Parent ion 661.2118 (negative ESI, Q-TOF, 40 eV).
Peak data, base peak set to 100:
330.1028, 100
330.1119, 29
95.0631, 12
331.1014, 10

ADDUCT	[2M-H]-
FORMULA	C15H17N5O2S
PRECURSOR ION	C30H33N10O4S2-
FRAGMENTS	330.1028 C15H16N5O2S-; 95.0631 C5H7N2-
SMILES	Cc1n[nH]c(C)c1S(=O)(=O)NCc1cnn(-c2ccccc2)c1
